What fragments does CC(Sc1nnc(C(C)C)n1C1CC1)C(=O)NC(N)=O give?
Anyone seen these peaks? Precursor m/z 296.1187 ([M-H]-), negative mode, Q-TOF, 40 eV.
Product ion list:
113.0307=24, 141.0371=100, 150.1025=4 [C8H12N3-], 182.0750=13 [C8H12N3S-]
Collision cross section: 166.6
